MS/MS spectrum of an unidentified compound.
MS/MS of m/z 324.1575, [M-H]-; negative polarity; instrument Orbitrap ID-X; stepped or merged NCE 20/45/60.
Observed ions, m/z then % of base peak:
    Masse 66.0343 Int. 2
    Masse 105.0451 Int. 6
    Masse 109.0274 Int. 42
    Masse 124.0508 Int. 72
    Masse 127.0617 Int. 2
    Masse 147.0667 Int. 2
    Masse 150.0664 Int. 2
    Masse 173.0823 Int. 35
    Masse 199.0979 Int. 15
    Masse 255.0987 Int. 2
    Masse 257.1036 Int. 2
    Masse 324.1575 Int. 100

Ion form [M-H]-; neutral M computed as 324.1575 + 1.0073 = 325.1648.
Candidate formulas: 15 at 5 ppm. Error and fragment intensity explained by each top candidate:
C16H19N7O -1.0 ppm, 99%
C15H23N3O5 +3.1 ppm, 68%
C13H25F2N3O2S +3.8 ppm, 64%
C13H20FN7O2 -4.5 ppm, 98%
Tie-break: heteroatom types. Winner C16H19N7O (-1.0 ppm, RDBE 11); runner-up C13H20FN7O2 needs more element kinds.
Sub-formulas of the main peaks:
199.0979 C11H11N4-, loss of C5H7N3O
173.0823 C9H9N4-, loss of C7H9N3O
124.0508 C5H6N3O-, loss of C11H12N4
105.0451 C6H5N2-, loss of C10H13N5O
Candidate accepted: COc1cc(N2CCN(c3ncnc4cc(C)[nH]c34)CC2)ncn1, C16H19N7O.
